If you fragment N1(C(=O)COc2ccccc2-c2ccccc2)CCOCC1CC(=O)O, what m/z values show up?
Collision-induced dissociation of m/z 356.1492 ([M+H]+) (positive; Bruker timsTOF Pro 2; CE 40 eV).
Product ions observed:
• 85.053; 41 C4H7NO+
• 86.061; 197 C4H8NO+
• 98.061; 96 C5H8NO+
• 115.055; 24
• 116.071; 76 C5H10NO2+
• 127.063; 196 C6H9NO2+
• 129.071; 24
• 144.066; 23 C6H10NO3+
• 153.070; 115 C12H9+
• 155.086; 999 C12H11+
• 158.081; 40 C7H12NO3+
• 165.071; 480 C13H9+
• 168.065; 42 C8H10NO3+
• 170.072; 24 C12H10O+
• 181.066; 27 C13H9O+
• 183.081; 511 C13H11O+
• 193.076; 32
• 254.119; 21 C16H16NO2+
